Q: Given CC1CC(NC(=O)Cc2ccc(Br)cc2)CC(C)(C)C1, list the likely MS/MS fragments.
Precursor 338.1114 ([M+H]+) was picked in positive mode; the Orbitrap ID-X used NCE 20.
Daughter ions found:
Peak m/z;norm. int.;label
69.070;42;C5H9+
125.132;23;C9H17+
213.986;449;C8H9BrNO+
338.111;1000;C17H25BrNO+
